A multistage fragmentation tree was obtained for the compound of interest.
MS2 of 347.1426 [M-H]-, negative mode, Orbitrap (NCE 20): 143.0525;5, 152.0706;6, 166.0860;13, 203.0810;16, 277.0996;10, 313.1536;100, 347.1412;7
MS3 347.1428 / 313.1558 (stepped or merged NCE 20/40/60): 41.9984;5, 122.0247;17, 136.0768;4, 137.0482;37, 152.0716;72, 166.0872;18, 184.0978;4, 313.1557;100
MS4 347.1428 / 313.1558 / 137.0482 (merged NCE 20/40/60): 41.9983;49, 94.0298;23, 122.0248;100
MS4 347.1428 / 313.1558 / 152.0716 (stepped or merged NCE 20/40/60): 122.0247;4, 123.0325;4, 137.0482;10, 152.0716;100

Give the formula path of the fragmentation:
C18H23N2O3S-, minus H2S gives C18H21N2O3-, minus C11H14NO gives C7H7NO2-
C18H23N2O3S-, minus H2S gives C18H21N2O3-, minus C10H11NO gives C8H10NO2-
{"formula": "C18H24N2O3S", "smiles": "CCC1SC(CC)C(=O)N(CC(=O)Nc2cccc(C)c2C)C1=O"}
